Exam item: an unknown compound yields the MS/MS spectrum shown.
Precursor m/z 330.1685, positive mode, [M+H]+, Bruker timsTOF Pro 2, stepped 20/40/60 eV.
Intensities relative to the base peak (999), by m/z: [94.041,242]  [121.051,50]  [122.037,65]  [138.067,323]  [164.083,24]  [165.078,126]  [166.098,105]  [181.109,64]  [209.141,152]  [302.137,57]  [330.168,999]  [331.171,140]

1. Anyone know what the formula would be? C15H19N7O2
2. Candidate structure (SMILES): CCOc1ccnc(N2CCN(C(=O)c3nccnc3N)CC2)n1
